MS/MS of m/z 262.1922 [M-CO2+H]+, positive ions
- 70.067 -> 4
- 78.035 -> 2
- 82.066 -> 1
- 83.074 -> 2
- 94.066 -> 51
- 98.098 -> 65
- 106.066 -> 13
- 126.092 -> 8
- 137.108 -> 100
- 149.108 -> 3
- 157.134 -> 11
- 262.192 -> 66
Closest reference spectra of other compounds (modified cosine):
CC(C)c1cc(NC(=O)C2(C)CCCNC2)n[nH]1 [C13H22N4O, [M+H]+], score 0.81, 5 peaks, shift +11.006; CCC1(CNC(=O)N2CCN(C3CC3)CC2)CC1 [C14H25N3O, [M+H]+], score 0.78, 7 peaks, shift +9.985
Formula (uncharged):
C16H23N3O3
Major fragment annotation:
157.134 C8H17N2O+, 137.108 C8H13N2+, 126.092 C7H12NO+, 106.066 C7H8N+, 98.098 C6H12N+, 94.066 C6H8N+, 70.067 C4H8N+
Proposed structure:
c1(OCC(=O)N2CC(C)NC(C)C2)ccc(CC(N)=O)cc1
Known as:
2-{4-[2-(3,5-dimethylpiperazin-1-yl)-2-oxoethoxy]phenyl}acetamide
Instrument:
Bruker timsTOF Pro 2
Energy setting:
stepped 20/40/60 eV
CCS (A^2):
161.1
